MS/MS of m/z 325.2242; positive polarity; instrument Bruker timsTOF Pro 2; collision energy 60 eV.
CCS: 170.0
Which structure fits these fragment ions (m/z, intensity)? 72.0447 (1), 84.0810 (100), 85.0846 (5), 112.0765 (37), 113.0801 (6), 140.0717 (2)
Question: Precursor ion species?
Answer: [M+H]+
Question: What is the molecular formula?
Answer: C16H28N4O3
Question: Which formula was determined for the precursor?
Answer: C16H29N4O3+
Question: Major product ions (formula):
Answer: 112.0765 C6H10NO+; 84.0810 C5H10N+
Question: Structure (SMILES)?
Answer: CN(C)C(=O)N1CCN(C(=O)CN2CCCCC2=O)C(C)(C)C1
Question: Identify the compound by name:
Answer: N,N,3,3-tetramethyl-4-[2-(2-oxopiperidin-1-yl)acetyl]piperazine-1-carboxamide
